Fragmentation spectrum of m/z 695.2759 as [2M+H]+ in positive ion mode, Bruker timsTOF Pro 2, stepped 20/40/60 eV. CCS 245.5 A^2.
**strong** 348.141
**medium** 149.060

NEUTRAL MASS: 347.1333
FORMULA: C19H19F2NO3
FRAGMENTS: 348.141 C19H20F2NO3+
SMILES: COCc1cccc(C(=O)N2CC(O)CC2c2cc(F)ccc2F)c1
